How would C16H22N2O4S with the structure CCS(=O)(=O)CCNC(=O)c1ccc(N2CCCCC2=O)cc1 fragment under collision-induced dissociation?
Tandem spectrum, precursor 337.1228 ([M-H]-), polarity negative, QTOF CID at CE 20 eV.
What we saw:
[63.9624,7] [O2S-] [78.9853,3] [CH3O2S-] [93.0017,100] [C2H5O2S-] [107.0166,6] [C3H7O2S-] [217.0990,16] [C12H13N2O2-] [309.0913,8] [C14H17N2O4S-] [337.1227,56] [C16H21N2O4S-]
CCS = 188.8
